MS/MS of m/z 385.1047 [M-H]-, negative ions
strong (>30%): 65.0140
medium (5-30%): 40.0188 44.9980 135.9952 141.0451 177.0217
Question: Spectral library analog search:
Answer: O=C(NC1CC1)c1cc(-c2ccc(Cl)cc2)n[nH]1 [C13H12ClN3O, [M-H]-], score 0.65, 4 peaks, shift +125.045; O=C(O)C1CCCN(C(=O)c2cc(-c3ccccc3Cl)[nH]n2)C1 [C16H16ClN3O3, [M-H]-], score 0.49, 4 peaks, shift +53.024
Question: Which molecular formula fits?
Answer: C17H18ClF3N4O
Question: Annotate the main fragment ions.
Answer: 141.0451 C9H5N2-, 65.0140 C3HN2-, 40.0188 C2H2N-
Question: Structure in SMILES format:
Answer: O=C(NCC1CCN(CC(F)(F)F)C1)c1cc(-c2ccccc2Cl)n[nH]1
Question: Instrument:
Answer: Orbitrap ID-X
Question: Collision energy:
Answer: 60% (normalized)
